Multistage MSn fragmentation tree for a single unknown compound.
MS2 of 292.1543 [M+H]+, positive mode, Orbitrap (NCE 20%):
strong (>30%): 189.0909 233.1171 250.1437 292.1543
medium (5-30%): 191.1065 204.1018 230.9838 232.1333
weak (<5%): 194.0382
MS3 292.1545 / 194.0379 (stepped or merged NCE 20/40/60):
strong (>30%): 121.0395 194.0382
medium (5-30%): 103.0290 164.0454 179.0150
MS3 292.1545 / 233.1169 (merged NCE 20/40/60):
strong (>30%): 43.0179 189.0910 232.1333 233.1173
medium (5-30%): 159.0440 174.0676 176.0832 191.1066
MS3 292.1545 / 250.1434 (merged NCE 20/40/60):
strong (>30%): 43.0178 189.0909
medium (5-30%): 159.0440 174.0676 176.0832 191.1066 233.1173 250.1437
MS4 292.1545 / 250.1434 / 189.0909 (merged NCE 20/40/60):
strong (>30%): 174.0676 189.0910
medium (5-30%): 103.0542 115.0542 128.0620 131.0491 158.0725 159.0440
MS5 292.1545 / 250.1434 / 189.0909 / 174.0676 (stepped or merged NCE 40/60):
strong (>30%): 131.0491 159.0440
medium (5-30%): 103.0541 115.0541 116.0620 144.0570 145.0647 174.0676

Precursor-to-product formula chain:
C16H22NO4+, minus C2H5NO gives C14H17O3+
C16H22NO4+, minus C2H2O gives C14H20NO3+, minus C2H7NO gives C12H13O2+, minus CH3 gives C11H10O2+
Proposed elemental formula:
C16H21NO4
What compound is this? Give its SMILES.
COc1ccc(OC)c2c1CCC(NC(C)=O)(C(C)=O)C2
